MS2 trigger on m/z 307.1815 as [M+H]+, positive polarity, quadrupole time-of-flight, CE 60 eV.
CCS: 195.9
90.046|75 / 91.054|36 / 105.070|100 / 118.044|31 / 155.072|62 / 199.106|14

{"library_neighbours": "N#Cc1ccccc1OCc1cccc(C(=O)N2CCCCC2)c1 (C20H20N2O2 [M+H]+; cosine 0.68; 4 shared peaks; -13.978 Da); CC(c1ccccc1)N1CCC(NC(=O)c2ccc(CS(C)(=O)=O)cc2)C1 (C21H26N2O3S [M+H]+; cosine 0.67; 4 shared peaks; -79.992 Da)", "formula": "C17H23FN2O2", "groups": "amide; alcohol; tertiary amine; benzene ring; pyrrolidine", "smiles": "O=C(c1ccc(CN2CCCC2)cc1)N1CC(F)CC1CO", "name": "[(2S,4S)-4-fluoro-1-{4-[(pyrrolidin-1-yl)methyl]benzoyl}pyrrolidin-2-yl]methanol"}
